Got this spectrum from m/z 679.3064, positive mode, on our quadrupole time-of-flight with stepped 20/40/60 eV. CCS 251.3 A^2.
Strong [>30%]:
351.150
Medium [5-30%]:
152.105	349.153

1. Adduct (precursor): [2M+Na]+
2. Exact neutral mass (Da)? 328.1598
3. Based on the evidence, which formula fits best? C16H22F2N2O3
4. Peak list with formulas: 152.105 C7H15NNaO+
5. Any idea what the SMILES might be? CC(C)(O)C1CCCN1C(=O)NCCOc1ccc(F)cc1F
6. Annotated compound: N-[2-(2,4-difluorophenoxy)ethyl]-2-(2-hydroxypropan-2-yl)pyrrolidine-1-carboxamide
